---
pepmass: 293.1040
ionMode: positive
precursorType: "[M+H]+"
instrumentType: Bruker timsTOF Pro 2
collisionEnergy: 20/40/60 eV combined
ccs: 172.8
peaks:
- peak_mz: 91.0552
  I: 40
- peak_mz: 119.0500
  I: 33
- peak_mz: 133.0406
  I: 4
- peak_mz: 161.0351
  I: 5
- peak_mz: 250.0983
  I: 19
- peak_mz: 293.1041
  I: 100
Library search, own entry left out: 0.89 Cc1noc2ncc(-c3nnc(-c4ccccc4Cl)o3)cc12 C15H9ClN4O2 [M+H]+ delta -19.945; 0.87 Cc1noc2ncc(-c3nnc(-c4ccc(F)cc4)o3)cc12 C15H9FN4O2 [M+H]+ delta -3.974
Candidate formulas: C16H12N4O2 (+2.4 ppm), C7H18ClFN4O5 (+6.0 ppm), C10H17ClN4O4 (+9.9 ppm); 41 CHNOPSFCl formulas within 10 ppm
Molecular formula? C16H12N4O2
What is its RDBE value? 13
Elucidated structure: Cc1cccc(-c2nnc(-c3cnc4onc(C)c4c3)o2)c1
